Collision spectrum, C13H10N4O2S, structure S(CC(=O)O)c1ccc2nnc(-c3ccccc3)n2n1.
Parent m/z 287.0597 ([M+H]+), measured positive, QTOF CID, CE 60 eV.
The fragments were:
HIGH (over 30%):
77.0385 [C6H5+],104.0499,170.0718
MID (5 to 30%):
92.0502,115.0538,119.0610,141.0573,197.0825 [C11H9N4+]
Ion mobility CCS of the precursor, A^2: 159.1
